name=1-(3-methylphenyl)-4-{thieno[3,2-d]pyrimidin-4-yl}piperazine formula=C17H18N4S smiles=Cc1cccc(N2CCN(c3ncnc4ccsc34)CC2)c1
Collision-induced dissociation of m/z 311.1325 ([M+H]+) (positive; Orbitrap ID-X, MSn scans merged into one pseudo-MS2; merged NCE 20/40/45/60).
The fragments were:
mz;intensity;Ion
44.0495;8;C2H6N+
63.0228;6;
80.0494;9;
110.0058;7;
134.0058;9;
134.0963;6;C9H12N+
135.0011;15;C6H3N2S+
137.0167;30;C6H5N2S+
151.0324;39;
178.0433;99;C8H8N3S+
204.0590;14;C10H10N3S+
311.1324;100;C17H19N4S+
